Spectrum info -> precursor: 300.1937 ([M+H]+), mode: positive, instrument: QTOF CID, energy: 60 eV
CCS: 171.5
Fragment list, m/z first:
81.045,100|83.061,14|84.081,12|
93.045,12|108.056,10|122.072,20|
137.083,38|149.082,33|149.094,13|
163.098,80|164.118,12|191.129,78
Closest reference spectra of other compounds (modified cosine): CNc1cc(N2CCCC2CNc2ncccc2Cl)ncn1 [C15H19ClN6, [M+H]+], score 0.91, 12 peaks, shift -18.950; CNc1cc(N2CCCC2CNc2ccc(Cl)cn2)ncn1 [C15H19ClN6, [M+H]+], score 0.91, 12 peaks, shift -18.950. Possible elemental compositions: C15H21N7 (+1.9 ppm), C11H26FN3O5 (+2.6 ppm), C14H25F4NO (-2.7 ppm), C8H26N7O3P (+9.9 ppm); 15 CHNOPSFCl formulas within 10 ppm. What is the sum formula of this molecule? C15H21N7. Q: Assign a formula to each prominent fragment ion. 191.129 C10H15N4+; 163.098 C8H11N4+; 149.094 C8H11N3+; 149.082 C7H9N4+; 137.083 C6H9N4+; 122.072 C6H8N3+; 93.045 C5H5N2+; 81.045 C4H5N2+. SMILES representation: CNc1cc(N2CCCC2CNc2ncncc2C)ncn1.
